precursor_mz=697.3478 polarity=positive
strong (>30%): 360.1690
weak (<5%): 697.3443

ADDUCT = [2M+Na]+
FORMULA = C20H23N3O2
INSTRUMENT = Bruker timsTOF Pro 2
COLLISION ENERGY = 20 eV
CCS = 256.1
